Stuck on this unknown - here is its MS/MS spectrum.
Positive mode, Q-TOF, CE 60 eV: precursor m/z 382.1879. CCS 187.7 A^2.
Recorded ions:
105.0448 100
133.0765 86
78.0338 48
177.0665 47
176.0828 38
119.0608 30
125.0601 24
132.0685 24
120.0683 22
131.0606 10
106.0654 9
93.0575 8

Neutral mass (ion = [M+H]+): 382.1879 - 1.0073 = 381.1806 Da.
Mass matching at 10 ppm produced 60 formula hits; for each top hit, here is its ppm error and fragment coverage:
C20H23N5O3 +1.4 ppm, 100%
C17H24FN5O4 -1.6 ppm, 100%
C18H28N3O4P -2.9 ppm, 100%
Candidate C20H23N5O3 preferred (+1.4 ppm, RDBE 12); candidates such as C17H24FN5O4 achieve the same coverage only with more heteroatom kinds.
Fragment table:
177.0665 C9H9N2O2+, loss of C11H15N3O
176.0828 C9H10N3O+, loss of C11H14N2O2
133.0765 C8H9N2+, loss of C12H15N3O3
125.0601 C7H9O2+, loss of C13H15N5O
119.0608 C7H7N2+, loss of C13H17N3O3
105.0448 C6H5N2+, loss of C14H19N3O3
78.0338 C5H4N+, loss of C15H20N4O3
Taken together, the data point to COc1ccc(-c2noc(N3CCC(Nc4cccnc4)CC3)n2)cc1OC (C20H23N5O3).
